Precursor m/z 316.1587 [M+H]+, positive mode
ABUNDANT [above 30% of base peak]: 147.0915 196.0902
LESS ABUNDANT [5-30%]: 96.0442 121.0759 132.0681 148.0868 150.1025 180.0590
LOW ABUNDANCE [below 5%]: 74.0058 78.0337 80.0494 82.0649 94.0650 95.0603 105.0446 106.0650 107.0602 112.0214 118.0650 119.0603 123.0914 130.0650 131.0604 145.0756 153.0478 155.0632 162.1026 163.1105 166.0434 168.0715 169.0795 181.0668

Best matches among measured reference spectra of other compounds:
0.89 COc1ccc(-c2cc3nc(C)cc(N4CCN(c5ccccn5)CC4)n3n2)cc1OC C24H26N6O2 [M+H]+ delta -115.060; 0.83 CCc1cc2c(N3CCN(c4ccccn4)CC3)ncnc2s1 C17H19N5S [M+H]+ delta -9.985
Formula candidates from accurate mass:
C8H25N7O2S2 (+1.0 ppm), C16H21N5S (-1.1 ppm), C13H19F2N5O2 (+2.4 ppm), C18H22ClN3 (+3.8 ppm), C13H27F2NOS2 (+3.8 ppm); 15 CHNOPSFCl formulas within 5 ppm
Neutral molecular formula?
C16H21N5S
Interpreted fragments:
196.0902 C9H14N3S+; 147.0915 C9H11N2+; 121.0759 C7H9N2+
Resolved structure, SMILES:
CSc1nc(C)c(C)c(N2CCN(c3ccccn3)CC2)n1
Proper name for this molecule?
4,5-dimethyl-2-(methylsulfanyl)-6-[4-(pyridin-2-yl)piperazin-1-yl]pyrimidine
MS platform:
Orbitrap ID-X
CE:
NCE 60%
